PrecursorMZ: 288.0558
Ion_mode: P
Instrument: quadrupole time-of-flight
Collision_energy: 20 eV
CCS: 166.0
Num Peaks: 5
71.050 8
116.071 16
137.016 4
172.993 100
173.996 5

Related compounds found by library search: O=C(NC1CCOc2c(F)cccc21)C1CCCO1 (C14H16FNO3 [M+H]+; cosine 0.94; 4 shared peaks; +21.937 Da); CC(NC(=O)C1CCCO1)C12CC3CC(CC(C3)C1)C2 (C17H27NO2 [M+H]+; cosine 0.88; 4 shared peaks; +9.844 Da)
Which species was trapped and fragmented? [M+H]+
Formula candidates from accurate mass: C9H10FN5O3S (-1.1 ppm), C13H15Cl2NO2 (+1.9 ppm), C9H7F6N3O (-2.8 ppm), C19H10ClN (-5.8 ppm), C13H10N3O3P (+8.9 ppm); 43 CHNOPSFCl formulas within 10 ppm
What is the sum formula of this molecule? C13H15Cl2NO2
Which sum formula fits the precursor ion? C13H16Cl2NO2+
From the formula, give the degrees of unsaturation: 6
Functional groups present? amide; benzene ring; aryl chloride
Inferred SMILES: CC(NC(=O)C1CCCO1)c1ccc(Cl)c(Cl)c1
What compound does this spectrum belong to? N-[1-(3,4-dichlorophenyl)ethyl]oxolane-2-carboxamide
